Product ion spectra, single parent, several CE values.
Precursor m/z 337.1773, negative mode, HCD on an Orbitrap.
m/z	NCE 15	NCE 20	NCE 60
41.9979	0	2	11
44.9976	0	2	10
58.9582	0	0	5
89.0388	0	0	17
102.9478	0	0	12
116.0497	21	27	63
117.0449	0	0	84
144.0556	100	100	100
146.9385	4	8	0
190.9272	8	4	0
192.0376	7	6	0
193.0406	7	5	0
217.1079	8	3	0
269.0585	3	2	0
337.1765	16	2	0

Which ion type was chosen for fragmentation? [M-H]-
Which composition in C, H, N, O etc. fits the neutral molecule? C18H22N6O
SMILES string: Cc1c(C(=O)NCCn2cc(-c3ccccc3)nn2)cnn1C(C)C
